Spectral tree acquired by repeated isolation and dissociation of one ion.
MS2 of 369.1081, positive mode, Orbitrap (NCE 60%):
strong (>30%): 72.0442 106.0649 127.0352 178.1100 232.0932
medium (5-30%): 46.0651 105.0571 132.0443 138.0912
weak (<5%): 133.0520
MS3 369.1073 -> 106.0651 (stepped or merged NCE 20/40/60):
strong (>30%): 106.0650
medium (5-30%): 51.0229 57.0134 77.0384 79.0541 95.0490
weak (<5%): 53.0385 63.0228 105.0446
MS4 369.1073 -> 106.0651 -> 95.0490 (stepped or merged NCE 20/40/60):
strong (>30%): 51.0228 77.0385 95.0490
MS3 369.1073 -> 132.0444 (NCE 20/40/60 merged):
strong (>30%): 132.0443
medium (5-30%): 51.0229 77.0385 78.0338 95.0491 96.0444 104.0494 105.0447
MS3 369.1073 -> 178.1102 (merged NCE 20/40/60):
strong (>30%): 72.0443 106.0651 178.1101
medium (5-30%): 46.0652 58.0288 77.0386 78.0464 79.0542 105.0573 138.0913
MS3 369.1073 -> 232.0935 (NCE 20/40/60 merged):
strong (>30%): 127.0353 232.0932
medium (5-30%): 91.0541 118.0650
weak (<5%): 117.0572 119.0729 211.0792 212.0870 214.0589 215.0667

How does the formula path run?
C17H19F2N2O3S+ -(C10H11F2NO3S)-> C7H8N+
C17H19F2N2O3S+ -(C9H13F2NO2S)-> C8H6NO+
C17H19F2N2O3S+ -(C7H5F2O2S)-> C10H14N2O+
Question: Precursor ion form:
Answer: [M+H]+
Question: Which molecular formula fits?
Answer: C17H18F2N2O3S
Question: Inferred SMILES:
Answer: CN(C)C(=O)Cc1ccc(NS(=O)(=O)Cc2cc(F)cc(F)c2)cc1
